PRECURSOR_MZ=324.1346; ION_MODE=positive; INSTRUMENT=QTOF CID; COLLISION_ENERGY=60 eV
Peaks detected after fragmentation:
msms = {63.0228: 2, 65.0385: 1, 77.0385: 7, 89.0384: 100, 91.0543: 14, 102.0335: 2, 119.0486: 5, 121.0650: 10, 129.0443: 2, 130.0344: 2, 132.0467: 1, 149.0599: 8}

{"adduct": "[M+H]+", "candidate_formulas": "C18H17N3O3 (+1.0 ppm), C11H17N9OS (-1.1 ppm), C12H18N7O2P (+4.2 ppm), C11H22N3O6P (+8.4 ppm), C10H18FN5O6 (+9.9 ppm); 44 CHNOPSFCl formulas within 10 ppm", "formula": "C18H17N3O3", "smiles": "COCc1cccc(C(=O)NCc2nc3ccccc3c(=O)[nH]2)c1", "name": "3-(methoxymethyl)-N-[(4-oxo-3,4-dihydroquinazolin-2-yl)methyl]benzamide"}
